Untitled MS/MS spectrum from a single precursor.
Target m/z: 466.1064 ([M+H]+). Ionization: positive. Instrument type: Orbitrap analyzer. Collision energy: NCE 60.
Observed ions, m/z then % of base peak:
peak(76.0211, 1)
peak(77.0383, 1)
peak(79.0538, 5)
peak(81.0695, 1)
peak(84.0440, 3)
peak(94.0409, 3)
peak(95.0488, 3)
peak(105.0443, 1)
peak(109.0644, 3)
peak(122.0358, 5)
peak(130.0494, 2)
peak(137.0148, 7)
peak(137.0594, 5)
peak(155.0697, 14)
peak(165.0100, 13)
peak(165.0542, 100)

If [M+H]+ is correct, the neutral compound is 466.1064 - 1.0073 = 465.0991 Da.
For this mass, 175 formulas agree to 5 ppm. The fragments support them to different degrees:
C13H17F2N9O6S +0.1 ppm, 100%
C21H21F2N3O3S2 -0.3 ppm, 100%
C22H24ClNO6S -4.6 ppm, 99%
Explained-intensity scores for C22H24ClNO6S and C13H17F2N9O6S are indistinguishable; the molecular formula is C22H24ClNO6S (-4.6 ppm, RDBE 11).
Peak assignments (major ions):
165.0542 C9H9O3+, loss of C13H16ClNO3S
165.0100 C9H6ClO+, loss of C13H19NO5S
137.0594 C8H9O2+, loss of C14H16ClNO4S
137.0148 C8H6Cl+, loss of C14H19NO6S
109.0644 C7H9O+, loss of C15H16ClNO5S
84.0440 C4H6NO+, loss of C18H19ClO5S
79.0538 C6H7+, loss of C16H18ClNO6S
Suggested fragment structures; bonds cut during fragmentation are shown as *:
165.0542 *C(=O)c1ccc(OC)c(OC)c1
165.0100 *C(=O)CC(*)c1ccc(Cl)cc1
137.0594 *c1ccc(OC)c(OC)c1
137.0148 *CC(*)c1ccc(Cl)cc1
Record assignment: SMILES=COc1ccc(C(=O)CC(SCC(NC(C)=O)C(=O)O)c2ccc(Cl)cc2)cc1OC; formula=C22H24ClNO6S
